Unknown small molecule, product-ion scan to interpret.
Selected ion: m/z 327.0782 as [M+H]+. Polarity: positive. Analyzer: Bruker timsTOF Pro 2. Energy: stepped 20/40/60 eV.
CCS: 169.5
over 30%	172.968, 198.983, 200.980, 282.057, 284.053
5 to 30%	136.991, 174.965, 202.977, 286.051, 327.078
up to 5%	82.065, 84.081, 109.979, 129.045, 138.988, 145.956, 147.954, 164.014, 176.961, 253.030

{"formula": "C14H16Cl2N4O", "smiles": "NC(=O)C1CCCCN1Cc1cn2cc(Cl)cc(Cl)c2n1", "name": "1-({6,8-dichloroimidazo[1,2-a]pyridin-2-yl}methyl)piperidine-2-carboxamide"}
